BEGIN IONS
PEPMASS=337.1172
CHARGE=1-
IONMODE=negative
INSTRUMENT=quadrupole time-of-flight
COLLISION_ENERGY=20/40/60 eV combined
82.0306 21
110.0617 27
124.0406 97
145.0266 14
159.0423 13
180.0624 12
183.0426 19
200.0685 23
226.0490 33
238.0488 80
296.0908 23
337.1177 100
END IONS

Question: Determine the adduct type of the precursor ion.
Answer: [M-H]-
Question: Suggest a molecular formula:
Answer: C17H17F3N2O2
Question: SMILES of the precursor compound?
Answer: Cc1noc(C)c1CC(=O)NC1CC1c1ccc(C(F)(F)F)cc1
